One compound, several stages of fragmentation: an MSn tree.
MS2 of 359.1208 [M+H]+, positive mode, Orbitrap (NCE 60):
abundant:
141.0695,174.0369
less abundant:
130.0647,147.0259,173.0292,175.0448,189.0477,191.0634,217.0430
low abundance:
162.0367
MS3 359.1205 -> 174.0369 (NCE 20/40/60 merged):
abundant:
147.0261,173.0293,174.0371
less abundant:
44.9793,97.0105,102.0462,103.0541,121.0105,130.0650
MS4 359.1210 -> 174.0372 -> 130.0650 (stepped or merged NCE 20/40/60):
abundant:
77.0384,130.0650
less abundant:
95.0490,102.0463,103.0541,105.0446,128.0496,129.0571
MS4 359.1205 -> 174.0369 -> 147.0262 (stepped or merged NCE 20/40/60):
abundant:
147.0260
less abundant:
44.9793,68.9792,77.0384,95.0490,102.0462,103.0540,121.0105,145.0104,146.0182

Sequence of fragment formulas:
C22H19N2OS+ -(C12H11NO)-> C10H8NS+ -(CS)-> C9H8N+
C22H19N2OS+ -(C12H11NO)-> C10H8NS+ -(CHN)-> C9H7S+
Q: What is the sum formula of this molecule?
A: C22H18N2OS
Q: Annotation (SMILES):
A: O=C(Cc1cccc2ccccc12)NCc1cncc(-c2ccsc2)c1
